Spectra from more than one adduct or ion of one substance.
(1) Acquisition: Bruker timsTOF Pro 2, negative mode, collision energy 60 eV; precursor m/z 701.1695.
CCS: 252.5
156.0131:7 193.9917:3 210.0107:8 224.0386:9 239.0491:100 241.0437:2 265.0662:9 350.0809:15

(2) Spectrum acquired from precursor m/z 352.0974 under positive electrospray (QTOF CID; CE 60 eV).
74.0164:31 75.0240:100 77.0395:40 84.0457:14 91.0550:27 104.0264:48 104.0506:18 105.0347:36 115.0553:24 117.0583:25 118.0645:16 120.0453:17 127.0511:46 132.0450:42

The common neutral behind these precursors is 351.0884 from 701.1695 as [2M-H]-; 351.0901 from 352.0974 as [M+H]+.
formula: C15H17N3O5S
fragments: from the [M+H]+ precursor, 132.0450 C8H6NO+, 127.0511 C5H7N2O2+, 105.0347 C7H5O+, 77.0395 C6H5+, 75.0240 C6H3+
smiles: CN1C(=O)CC(NS(=O)(=O)c2cccc(C(=O)NC3CC3)c2)C1=O
